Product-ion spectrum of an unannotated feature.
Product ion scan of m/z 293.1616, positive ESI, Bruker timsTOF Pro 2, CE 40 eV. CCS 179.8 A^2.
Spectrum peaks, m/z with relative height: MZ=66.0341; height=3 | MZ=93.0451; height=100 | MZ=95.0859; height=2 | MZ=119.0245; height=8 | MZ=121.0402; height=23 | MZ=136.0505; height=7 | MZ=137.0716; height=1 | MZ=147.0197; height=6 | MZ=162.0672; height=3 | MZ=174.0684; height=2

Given [M+H]+, one obtains M = 293.1616 - 1.0073 = 292.1543 Da.
Against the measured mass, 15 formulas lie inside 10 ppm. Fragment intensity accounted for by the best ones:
C14H20N4O3 +2.7 ppm, 100%
C12H17FN8 -5.8 ppm, 95%
C8H21N8O2P +6.2 ppm, 74%
C14H20F4N2 -6.6 ppm, 79%
C9H18F2N8O -9.7 ppm, 72%
The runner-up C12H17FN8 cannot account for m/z 147.0197, which C14H20N4O3 explains as C7H3N2O2+.
Since C14H20N4O3 explains more fragment intensity than any rival, it was chosen (+2.7 ppm, RDBE 7).
Product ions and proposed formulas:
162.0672 C8H8N3O+, loss of C6H13NO2
147.0197 C7H3N2O2+, loss of C7H18N2O
136.0505 C6H6N3O+, loss of C8H15NO2
121.0402 C6H5N2O+, loss of C8H16N2O2
119.0245 C6H3N2O+, loss of C8H18N2O2
93.0451 C5H5N2+, loss of C9H16N2O3
66.0341 C4H4N+, loss of C10H17N3O3
Substructures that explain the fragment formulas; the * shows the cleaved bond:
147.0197 *C(=O)Nc1ccc(C(*)=O)nc1
136.0505 *Nc1ccc(C(N)=O)nc1
121.0402 *c1ccc(C(N)=O)nc1
119.0245 *c1ccc(C(N)=O)nc1
Record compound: 5-{[(2,2-dimethyloxan-4-yl)carbamoyl]amino}pyridine-2-carboxamide [C14H20N4O3] CC1(C)CC(NC(=O)Nc2ccc(C(N)=O)nc2)CCO1
